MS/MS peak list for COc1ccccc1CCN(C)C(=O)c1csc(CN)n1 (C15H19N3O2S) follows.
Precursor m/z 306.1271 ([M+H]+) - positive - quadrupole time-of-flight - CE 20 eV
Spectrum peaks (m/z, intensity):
306.128 31; 289.101 7; 246.059 12; 181.044 6; 141.013 3; 135.081 100; 121.065 11; 105.071 4
